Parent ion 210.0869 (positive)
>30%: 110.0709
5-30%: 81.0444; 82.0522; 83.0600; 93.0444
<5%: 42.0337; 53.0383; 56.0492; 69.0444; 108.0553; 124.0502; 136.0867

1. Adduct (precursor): [M+H]+
2. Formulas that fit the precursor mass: C7H13F2N3S (-1.0 ppm), C9H11N3O3 (-2.0 ppm)
3. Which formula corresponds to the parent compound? C9H11N3O3
4. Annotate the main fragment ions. 110.0709 C5H8N3+, 93.0444 C5H5N2+, 83.0600 C4H7N2+, 82.0522 C4H6N2+, 81.0444 C4H5N2+
5. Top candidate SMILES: Cn1ccc(N2CC(C(=O)O)CC2=O)n1
6. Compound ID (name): 1-(1-methyl-1H-pyrazol-3-yl)-5-oxopyrrolidine-3-carboxylic acid
7. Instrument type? Orbitrap ID-X
8. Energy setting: NCE 60%
